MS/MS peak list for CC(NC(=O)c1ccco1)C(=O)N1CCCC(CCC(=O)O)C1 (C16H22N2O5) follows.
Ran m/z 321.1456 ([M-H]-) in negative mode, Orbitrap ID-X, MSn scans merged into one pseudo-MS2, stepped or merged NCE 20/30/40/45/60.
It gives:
321.145:999 156.103:958 79.019:197 164.035:161 41.998:152 209.129:124 67.019:102 94.030:50 113.036:36 66.035:29 181.134:24 49.008:24 181.098:20
